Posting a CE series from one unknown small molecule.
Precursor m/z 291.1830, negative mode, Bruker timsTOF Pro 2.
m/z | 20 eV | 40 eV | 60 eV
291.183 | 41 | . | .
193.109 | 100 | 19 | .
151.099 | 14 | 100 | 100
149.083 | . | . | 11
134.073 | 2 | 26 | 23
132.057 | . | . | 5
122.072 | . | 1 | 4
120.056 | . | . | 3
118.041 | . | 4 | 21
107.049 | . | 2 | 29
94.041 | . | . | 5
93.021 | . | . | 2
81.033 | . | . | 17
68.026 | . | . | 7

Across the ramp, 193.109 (C9H13N4O-) is the base peak at the low end and 151.099 (C7H11N4-) at the high end.
1. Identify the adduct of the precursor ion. [M-H]-
2. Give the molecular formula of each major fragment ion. 193.109 C9H13N4O-; 151.099 C7H11N4-; 149.083 C7H9N4-; 134.073 C7H8N3-; 118.041 C6H4N3-; 107.049 C7H7O-; 81.033 C5H5O-
3. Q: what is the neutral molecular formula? C15H24N4O2
4. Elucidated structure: O=C(CC1(O)CCCCC1)N1CCCCC1c1nc[nH]n1
